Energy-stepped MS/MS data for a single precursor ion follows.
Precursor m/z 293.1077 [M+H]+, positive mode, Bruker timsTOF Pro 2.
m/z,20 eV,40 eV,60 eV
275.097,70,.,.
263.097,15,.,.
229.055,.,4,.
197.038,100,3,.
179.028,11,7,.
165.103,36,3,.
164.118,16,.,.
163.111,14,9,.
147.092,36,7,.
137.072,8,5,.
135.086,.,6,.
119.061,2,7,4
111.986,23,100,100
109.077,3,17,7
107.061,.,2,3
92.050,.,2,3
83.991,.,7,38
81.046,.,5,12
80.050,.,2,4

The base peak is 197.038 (C8H9N2O2S+) when the collision energy is low and 111.986 (C4H2NOS+) when it is high.
Q: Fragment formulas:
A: 275.097 C13H15N4OS+; 263.097 C12H15N4OS+; 197.038 C8H9N2O2S+; 179.028 C8H7N2OS+; 165.103 C9H13N2O+; 164.118 C9H14N3+; 147.092 C9H11N2+; 111.986 C4H2NOS+
Q: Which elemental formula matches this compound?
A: C13H16N4O2S
Q: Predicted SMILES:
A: C(C)n1cc(C2OCCC2NC(=O)c2cscn2)cn1
